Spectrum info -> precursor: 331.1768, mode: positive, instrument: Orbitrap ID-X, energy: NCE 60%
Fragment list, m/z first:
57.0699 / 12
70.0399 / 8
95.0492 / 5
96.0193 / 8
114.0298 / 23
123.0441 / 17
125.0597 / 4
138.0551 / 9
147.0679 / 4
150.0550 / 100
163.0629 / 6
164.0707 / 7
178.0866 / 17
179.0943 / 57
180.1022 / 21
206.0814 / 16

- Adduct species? [M+H]+
- Neutral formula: C17H22N4O3
- Which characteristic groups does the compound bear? amide, methoxy, benzene ring
- Compound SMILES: COc1ccc2c(c1)N(C(=O)c1ncn(C(C)(C)C)n1)CC(C)O2
